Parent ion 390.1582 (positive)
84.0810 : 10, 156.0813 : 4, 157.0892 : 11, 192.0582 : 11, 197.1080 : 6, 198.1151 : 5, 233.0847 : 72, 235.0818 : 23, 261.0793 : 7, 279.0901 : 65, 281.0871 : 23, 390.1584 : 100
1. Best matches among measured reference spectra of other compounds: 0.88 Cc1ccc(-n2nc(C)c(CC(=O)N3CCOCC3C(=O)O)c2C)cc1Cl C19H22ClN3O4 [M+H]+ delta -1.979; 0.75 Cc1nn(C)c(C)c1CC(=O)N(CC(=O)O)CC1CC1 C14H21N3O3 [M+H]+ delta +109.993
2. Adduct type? [M+H]+
3. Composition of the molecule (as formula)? C20H24ClN3O3
4. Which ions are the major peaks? 261.0793 C14H14ClN2O+; 233.0847 C13H14ClN2+; 198.1151 C13H14N2+; 197.1080 C13H13N2+; 84.0810 C5H10N+
5. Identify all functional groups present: carboxylic acid; amide; benzene ring; piperidine; pyrazole; aryl chloride
6. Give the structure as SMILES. Cc1ccc(-n2nc(C)c(CC(=O)N3CCCCC3C(=O)O)c2C)cc1Cl
7. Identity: 1-{2-[1-(3-chloro-4-methylphenyl)-3,5-dimethyl-1H-pyrazol-4-yl]acetyl}piperidine-2-carboxylic acid
8. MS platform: Bruker timsTOF Pro 2
9. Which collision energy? stepped 20/40/60 eV
10. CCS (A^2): 199.6
